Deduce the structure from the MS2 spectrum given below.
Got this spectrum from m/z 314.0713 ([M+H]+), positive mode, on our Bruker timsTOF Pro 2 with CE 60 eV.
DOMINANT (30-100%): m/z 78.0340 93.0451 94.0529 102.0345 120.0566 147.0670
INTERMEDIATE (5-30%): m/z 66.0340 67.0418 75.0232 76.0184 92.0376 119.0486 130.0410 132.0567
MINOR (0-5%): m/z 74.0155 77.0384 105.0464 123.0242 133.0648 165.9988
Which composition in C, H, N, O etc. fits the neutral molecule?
C14H11N5O2S
Inferred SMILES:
c1(C#N)ccc(S(=O)(=O)NCc2nnc3ccccn23)cc1
